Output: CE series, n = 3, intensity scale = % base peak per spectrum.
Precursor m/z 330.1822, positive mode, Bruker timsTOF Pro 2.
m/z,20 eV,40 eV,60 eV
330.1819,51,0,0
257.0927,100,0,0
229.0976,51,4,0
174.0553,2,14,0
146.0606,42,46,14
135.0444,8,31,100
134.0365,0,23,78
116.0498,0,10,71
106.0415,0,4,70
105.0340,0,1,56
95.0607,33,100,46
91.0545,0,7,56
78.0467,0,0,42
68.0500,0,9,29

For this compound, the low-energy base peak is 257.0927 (C14H13N2O3+) and the high-energy base peak is 135.0444 (C8H7O2+).
What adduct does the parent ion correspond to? [M+H]+. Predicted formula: C18H23N3O3. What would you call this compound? 2-[(3-cyclopropyl-1,2,4-oxadiazol-5-yl)methoxy]-5-methyl-N-(2-methylpropyl)benzamide. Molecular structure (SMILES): Cc1ccc(OCc2nc(C3CC3)no2)c(C(=O)NCC(C)C)c1.
